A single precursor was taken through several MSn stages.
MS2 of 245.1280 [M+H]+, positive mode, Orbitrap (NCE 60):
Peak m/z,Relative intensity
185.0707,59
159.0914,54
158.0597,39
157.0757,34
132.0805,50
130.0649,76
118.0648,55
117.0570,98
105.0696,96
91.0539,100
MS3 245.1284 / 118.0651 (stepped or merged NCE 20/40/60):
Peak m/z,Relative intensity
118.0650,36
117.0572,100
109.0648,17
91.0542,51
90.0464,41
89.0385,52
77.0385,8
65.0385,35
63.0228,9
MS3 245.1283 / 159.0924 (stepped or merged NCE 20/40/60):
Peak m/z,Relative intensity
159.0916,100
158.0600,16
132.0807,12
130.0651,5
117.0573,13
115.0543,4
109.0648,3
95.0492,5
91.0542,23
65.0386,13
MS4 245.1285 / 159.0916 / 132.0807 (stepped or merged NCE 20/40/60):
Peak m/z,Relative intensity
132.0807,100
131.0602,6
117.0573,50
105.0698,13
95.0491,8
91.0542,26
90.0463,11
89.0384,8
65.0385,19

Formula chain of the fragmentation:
C14H17N2O2+, minus C4H6O2 gives C10H11N2+, minus CHN gives C9H10N+
So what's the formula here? C14H16N2O2
Can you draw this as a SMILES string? Cc1ccc(-n2ncc(C(=O)O)c2C(C)C)cc1
